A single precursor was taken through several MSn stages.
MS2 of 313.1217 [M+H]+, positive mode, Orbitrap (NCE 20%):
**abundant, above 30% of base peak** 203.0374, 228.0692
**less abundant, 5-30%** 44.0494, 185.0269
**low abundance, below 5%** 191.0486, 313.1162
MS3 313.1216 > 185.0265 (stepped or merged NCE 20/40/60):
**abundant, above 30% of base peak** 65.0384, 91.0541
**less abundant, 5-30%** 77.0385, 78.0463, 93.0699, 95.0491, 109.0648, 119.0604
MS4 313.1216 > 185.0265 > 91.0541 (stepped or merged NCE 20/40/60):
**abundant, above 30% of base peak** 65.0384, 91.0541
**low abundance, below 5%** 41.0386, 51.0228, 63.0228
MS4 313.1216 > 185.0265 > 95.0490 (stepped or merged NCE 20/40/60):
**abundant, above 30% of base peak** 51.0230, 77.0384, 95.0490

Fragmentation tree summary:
C14H21N2O4S+ -(C6H12N2O)-> C8H9O3S+ -(CH2O3S)-> C7H7+
Formula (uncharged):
C14H20N2O4S
Q: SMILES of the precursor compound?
COc1ccc(C)cc1S(=O)(=O)N(C)CC(=O)NC1CC1
